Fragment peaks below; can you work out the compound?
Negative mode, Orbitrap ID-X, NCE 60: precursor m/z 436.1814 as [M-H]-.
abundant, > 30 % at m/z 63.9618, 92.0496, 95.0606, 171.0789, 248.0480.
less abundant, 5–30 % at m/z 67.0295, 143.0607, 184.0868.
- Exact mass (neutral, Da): 437.1885
- Fragmentation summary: 63.9618 O2S-
- what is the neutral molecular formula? C23H27N5O2S
- Groups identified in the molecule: aniline nitrogen; sulfonamide; benzene ring; imidazole; pyrazole
- Suggested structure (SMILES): CCCn1c(CCc2cccc(NS(=O)(=O)c3cnn(CC)c3)c2)nc2ccccc21
- Give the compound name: 1-ETHYL-N-{3-[2-(1-PROPYL-1H-1,3-BENZODIAZOL-2-YL)ETHYL]PHENYL}-1H-PYRAZOLE-4-SULFONAMIDE
